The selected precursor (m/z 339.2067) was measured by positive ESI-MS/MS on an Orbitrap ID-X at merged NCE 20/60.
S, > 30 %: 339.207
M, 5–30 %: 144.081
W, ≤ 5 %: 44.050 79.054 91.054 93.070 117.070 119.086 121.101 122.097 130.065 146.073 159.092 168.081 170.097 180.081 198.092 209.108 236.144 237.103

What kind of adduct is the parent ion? [M+H]+
State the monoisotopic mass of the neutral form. 338.1994
Annotated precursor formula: C21H27N2O2+
Assign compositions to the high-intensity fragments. 144.081 C10H10N+; 130.065 C9H8N+; 122.097 C8H12N+; 119.086 C9H11+; 44.050 C2H6N+
To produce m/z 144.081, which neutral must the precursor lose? C11H17NO2
Marker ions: 130.065 = indolylmethyl (quinolinium)
Identify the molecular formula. C21H26N2O2
What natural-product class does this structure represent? Alkaloids; Tryptophan alkaloids; Iboga type
What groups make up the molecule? ester, methoxy, tertiary amine, benzene ring, indole, piperidine
Molecular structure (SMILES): CCC1CC2CN3CCc4c([nH]c5ccccc45)C(C(=O)OC)(C2)C13
Library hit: Coronaridine
Which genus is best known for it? Tabernaemontana
